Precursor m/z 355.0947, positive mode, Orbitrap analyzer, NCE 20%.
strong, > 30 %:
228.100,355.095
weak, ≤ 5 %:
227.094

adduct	[M+H]+
formula	C18H15ClN4O2
smiles	CC(Oc1cccc(Cl)c1)c1nc(-c2ccc3ncn(C)c3c2)no1
name	6-{5-[1-(3-CHLOROPHENOXY)ETHYL]-1,2,4-OXADIAZOL-3-YL}-1-METHYL-1H-1,3-BENZODIAZOLE
